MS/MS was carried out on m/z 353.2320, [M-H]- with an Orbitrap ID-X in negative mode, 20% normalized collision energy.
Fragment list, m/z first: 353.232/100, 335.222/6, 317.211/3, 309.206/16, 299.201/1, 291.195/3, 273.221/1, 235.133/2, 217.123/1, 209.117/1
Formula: C20H34O5
Smiles: CCCCCC(O)C=CC1C(O)CC(O)C1CC=CCCCC(=O)O
Name: (Z)-7-[(1R,3R,5S)-3,5-dihydroxy-2-[(E,3S)-3-hydroxyoct-1-enyl]cyclopentyl]hept-5-enoic acid
Reported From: Larix sibirica, Homo sapiens, among others
